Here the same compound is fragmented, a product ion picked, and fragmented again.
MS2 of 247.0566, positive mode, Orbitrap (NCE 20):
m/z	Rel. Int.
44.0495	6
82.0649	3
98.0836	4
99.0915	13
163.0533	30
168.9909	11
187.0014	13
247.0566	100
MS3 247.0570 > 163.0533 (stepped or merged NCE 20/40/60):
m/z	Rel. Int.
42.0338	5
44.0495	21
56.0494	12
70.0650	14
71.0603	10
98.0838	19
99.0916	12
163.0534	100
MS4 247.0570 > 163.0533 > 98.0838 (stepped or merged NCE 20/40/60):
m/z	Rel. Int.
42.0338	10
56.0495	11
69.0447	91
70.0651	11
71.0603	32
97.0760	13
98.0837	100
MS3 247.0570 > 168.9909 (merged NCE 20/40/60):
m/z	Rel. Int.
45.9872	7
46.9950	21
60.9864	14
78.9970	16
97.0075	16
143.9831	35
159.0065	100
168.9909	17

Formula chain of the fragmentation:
C9H15N2O2S2+ -(C4H4S)-> C5H11N2O2S+ -(HO2S)-> C5H10N2+
Which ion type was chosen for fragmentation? [M+H]+. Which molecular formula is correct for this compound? C9H14N2O2S2. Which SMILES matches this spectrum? O=S(=O)(c1cccs1)N1CCCNCC1. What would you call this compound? 1-(THIOPHENE-2-SULFONYL)-1,4-DIAZEPANE.
